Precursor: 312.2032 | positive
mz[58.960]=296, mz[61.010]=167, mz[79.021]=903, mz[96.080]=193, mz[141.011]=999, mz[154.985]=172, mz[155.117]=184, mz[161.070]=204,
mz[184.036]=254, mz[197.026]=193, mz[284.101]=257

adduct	[M+Na]+
formula	C17H27N3O
fragments	161.070 C9H9N2O+, 96.080 C6H10N+
smiles	CN(CC1CCCCC1)C(=O)Cn1cc(C2CCC2)cn1
instrument	Orbitrap ID-X
collision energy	NCE 45%
